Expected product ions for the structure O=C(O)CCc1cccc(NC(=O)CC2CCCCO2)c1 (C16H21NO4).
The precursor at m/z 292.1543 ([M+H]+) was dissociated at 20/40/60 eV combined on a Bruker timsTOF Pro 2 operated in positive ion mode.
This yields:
81.0710 [7] <C6H9+>; 85.0657 [100] <C5H9O+>; 106.0657 [18] <C7H8N+>; 120.0813 [15] <C8H10N+>; 128.0501 [7] <C9H6N+>; 148.0764 [86] <C9H10NO+>; 166.0870 [34] <C9H12NO2+>; 292.1550 [16] <C16H22NO4+>
CCS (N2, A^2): 168.1
